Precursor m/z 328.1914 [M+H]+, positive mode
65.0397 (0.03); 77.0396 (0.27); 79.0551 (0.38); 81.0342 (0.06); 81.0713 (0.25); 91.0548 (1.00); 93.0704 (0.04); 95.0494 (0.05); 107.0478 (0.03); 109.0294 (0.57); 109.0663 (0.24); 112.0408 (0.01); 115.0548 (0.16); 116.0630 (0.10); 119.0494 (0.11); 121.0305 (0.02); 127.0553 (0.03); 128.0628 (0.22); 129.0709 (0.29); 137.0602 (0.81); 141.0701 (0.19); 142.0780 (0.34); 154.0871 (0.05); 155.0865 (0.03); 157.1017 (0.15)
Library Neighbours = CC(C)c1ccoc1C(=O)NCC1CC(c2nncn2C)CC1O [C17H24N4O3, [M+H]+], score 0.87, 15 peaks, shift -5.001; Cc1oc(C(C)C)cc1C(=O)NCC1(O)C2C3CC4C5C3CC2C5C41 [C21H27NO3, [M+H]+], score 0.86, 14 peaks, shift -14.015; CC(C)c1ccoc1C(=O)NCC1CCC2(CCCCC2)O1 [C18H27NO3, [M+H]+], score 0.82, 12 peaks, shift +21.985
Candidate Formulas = C17H26FNO4 (-1.4 ppm), C11H27FN5O3P (+1.7 ppm), C20H25NO3 (+2.1 ppm), C15H31F2NS2 (-7.6 ppm), C13H30FN3OS2 (+8.2 ppm); 27 CHNOPSFCl formulas within 10 ppm
Formula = C20H25NO3
Smiles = CC(C)c1ccoc1C(=O)NCC1(O)C2C3CC4C5C3CC2C5C41
Instrument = Bruker timsTOF Pro 2
Collision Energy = 60 eV
Ccs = 181.5
